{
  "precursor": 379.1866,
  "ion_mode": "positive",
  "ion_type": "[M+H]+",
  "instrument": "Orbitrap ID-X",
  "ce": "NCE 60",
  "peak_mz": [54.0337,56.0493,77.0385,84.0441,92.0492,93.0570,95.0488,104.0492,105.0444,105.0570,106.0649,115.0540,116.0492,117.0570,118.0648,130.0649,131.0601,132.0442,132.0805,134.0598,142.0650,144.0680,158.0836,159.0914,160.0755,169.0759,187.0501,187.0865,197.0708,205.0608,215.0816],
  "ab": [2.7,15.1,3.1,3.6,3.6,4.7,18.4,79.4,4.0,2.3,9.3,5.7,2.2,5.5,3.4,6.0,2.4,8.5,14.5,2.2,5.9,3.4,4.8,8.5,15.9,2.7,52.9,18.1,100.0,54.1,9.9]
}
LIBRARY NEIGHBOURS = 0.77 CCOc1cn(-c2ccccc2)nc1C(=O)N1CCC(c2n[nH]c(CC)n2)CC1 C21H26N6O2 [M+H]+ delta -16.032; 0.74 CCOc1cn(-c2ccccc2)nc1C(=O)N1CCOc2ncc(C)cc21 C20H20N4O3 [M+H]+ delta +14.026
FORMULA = C20H22N6O2
PRECURSOR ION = C20H23N6O2+
FRAGMENTS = 197.0708 C12H9N2O+; 187.0865 C11H11N2O+; 187.0501 C10H7N2O2+
SMILES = CCOc1cn(-c2ccccc2)nc1C(=O)N1CCN(c2ncccn2)CC1
